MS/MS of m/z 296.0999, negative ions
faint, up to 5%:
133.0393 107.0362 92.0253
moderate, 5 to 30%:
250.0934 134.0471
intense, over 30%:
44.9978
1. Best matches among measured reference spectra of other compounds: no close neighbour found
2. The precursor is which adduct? [M+HCOO]-
3. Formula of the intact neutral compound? C10H13N5O3
4. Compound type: Purine nucleosides / Purine 3-deoxyribonucleosides
5. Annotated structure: Nc1ncnc2c1ncn2C1OC(CO)CC1O
6. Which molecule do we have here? Cordycepin
7. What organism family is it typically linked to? Cordycipitaceae
8. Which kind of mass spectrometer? Orbitrap ID-X, MSn scans merged into one pseudo-MS2
9. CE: merged NCE 15/20/40/60
